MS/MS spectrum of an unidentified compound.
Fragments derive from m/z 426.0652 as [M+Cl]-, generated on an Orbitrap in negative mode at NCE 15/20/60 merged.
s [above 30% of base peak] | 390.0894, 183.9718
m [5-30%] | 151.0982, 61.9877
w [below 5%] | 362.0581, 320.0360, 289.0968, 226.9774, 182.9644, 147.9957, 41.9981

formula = C18H19Cl2N5O
name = 4,5-dichloro-2-[4-(4-ethyl-4H-1,2,4-triazol-3-yl)piperidine-1-carbonyl]-1H-indole
smiles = C1CN(C(=O)c2cc3c(Cl)c(Cl)ccc3[nH]2)CCC1c1nncn1CC
